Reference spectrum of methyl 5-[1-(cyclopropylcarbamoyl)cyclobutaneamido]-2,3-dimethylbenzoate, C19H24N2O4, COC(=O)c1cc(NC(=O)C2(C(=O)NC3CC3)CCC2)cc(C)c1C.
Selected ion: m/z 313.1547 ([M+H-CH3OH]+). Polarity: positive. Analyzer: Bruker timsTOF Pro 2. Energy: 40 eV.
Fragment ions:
{"MZ": [77.040,84.044,91.055,92.057,103.053,118.065,128.050,138.054,146.061,174.056,175.055,228.071],
 "rel_int": [4,6,3,3,5,4,9,7,92,100,4,5]}
Collision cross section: 181.2
